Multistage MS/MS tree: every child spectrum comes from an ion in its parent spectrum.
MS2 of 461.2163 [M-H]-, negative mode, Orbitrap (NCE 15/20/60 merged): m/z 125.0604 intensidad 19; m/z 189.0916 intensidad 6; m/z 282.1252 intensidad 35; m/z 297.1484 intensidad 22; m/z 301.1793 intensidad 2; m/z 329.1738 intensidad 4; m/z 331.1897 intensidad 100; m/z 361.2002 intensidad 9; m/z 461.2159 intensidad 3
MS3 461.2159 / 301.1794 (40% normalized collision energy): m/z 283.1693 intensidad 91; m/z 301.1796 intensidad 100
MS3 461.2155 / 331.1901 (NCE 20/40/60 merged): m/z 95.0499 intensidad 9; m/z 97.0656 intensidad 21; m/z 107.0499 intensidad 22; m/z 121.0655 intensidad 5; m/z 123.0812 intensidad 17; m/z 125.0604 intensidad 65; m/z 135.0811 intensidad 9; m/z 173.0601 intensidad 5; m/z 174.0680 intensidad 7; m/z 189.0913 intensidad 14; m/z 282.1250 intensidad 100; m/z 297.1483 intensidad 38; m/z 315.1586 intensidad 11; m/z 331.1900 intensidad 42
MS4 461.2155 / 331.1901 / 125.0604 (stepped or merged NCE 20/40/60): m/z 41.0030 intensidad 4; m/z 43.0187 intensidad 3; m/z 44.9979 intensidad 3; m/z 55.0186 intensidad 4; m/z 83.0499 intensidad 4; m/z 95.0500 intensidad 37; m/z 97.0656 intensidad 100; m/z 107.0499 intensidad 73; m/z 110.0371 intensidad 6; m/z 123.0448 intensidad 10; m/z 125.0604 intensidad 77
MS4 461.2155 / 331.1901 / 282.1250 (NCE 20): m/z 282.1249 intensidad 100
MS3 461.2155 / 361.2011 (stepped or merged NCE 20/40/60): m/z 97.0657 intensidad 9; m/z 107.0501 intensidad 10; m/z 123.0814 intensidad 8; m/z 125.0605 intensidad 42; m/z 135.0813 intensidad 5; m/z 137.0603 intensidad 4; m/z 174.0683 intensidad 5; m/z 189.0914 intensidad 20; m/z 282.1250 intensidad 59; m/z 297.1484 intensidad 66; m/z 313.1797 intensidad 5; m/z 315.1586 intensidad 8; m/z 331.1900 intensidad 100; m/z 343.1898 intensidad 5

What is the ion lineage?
C25H33O8-, minus C6H8O5 gives C19H25O3-
C25H33O8-, minus C5H6O4 gives C20H27O4-, minus C13H18O2 gives C7H9O2-
C25H33O8-, minus C5H6O4 gives C20H27O4-, minus C2H9O gives C18H18O3-
C25H33O8-, minus C4H4O3 gives C21H29O5-
- MolecularFormula: C25H34O8
- Proposed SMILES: CC12CCC(=O)C=C1CCC1C2C(O)CC2(C)C1CCC2(O)C(=O)COC(=O)CCC(=O)O
- What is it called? hydrocortisone hemisuccinate
